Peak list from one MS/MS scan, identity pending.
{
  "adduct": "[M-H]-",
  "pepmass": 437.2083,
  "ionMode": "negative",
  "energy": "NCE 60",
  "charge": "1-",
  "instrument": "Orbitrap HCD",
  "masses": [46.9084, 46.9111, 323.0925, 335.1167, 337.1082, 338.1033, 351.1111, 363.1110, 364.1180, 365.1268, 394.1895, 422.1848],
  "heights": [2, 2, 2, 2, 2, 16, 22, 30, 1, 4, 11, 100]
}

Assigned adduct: [M-H]-. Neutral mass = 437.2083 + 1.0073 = 438.2156 Da.
My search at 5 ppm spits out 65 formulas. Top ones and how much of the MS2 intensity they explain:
C19H36Cl2N4O3 -2.0 ppm, 98%
C22H31FN2O6 -2.4 ppm, 97%
C26H26N6O -2.8 ppm, 98%
Candidate C26H26N6O preferred (-2.8 ppm, RDBE 17); candidates such as C19H36Cl2N4O3 achieve the same coverage only with more heteroatom kinds.
Explained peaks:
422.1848 C25H22N6O-, loss of a methyl radical (CH3)
365.1268 C22H15N5O-, loss of C4H10N
363.1110 C22H13N5O-, loss of C4H12N
351.1111 C21H13N5O-, loss of C5H12N
338.1033 C20H12N5O-, loss of C6H13N
Structural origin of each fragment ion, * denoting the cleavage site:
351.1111 *N(*)c1ccc2nc(-c3ccc4nc(-c5ccc(OC)cc5)[nH]c4c3)[nH]c2c1
The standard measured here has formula C26H26N6O and structure COc1ccc(-c2nc3ccc(-c4nc5ccc(N6CCN(C)CC6)cc5[nH]4)cc3[nH]2)cc1.
